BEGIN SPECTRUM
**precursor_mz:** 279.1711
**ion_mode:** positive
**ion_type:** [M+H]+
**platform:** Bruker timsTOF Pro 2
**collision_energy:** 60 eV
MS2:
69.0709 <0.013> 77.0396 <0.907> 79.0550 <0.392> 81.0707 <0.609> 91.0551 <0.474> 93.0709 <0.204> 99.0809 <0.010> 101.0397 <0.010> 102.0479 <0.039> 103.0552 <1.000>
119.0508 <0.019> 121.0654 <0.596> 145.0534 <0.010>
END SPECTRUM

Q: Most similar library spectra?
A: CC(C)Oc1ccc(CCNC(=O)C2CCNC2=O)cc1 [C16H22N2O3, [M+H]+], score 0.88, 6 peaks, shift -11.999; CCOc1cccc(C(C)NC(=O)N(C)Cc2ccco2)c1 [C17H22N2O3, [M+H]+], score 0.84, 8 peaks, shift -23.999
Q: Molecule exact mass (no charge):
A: 278.1630
Q: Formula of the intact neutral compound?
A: C15H22N2O3
Q: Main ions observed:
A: 103.0552 C8H7+; 81.0707 C6H9+; 77.0396 C6H5+
Q: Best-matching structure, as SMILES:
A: O=C(NCCc1ccccc1O)NC1CCCOCC1
